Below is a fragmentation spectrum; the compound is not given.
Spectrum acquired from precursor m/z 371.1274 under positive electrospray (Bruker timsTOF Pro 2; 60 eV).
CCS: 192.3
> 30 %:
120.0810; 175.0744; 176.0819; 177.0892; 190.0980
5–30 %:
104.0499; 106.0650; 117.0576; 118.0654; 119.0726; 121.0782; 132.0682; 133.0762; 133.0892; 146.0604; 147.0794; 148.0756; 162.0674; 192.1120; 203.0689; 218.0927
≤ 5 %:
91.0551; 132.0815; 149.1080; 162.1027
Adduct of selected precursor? [M+H]+. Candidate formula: C19H19ClN4O2. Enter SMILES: Cc1nc2c(c(C)c1CC(=O)N1Cc3cccc(Cl)c3C1)c(=O)[nH]n2C.
